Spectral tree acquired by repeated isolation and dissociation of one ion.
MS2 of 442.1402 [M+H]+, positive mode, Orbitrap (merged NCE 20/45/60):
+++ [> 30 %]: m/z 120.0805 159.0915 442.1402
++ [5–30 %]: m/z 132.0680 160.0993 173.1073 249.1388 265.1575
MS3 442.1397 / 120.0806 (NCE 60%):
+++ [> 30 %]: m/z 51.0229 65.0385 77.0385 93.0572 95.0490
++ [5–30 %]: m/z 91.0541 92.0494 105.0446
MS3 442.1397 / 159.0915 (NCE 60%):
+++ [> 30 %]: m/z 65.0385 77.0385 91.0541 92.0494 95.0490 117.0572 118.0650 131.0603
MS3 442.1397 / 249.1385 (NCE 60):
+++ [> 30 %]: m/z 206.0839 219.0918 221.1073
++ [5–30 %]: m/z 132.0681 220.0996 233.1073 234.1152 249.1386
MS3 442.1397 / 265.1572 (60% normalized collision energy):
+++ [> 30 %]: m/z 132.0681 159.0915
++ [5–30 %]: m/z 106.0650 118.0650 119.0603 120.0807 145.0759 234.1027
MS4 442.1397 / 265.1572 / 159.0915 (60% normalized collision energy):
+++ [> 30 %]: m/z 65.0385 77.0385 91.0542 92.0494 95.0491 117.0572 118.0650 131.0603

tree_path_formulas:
C23H22F2N3O2S+, minus C15H12F2N2O2S gives C8H10N+
C23H22F2N3O2S+, minus C13H11F2NO2S gives C10H11N2+
C23H22F2N3O2S+, minus C6H5F2NO2S gives C17H17N2+
C23H22F2N3O2S+, minus C6H3F2O2S gives C17H19N3+, minus C7H8N gives C10H11N2+
- Proposed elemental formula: C23H21F2N3O2S
- Output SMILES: CCn1c(CCc2ccccc2NS(=O)(=O)c2cc(F)ccc2F)nc2ccccc21
- Annotated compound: N-{2-[2-(1-ETHYL-1H-1,3-BENZODIAZOL-2-YL)ETHYL]PHENYL}-2,5-DIFLUOROBENZENE-1-SULFONAMIDE
